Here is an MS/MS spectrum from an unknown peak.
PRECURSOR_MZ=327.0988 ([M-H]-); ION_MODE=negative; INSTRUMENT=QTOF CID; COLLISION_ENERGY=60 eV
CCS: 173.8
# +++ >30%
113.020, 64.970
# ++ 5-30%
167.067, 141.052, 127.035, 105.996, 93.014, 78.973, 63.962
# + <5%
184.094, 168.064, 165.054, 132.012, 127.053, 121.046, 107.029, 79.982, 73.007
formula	C15H18F2N2O2S
name	1-(1-cyanocyclopropyl)-N-[4-(3,4-difluorophenyl)butan-2-yl]methanesulfonamide
smiles	CC(CCc1ccc(F)c(F)c1)NS(=O)(=O)CC1(C#N)CC1
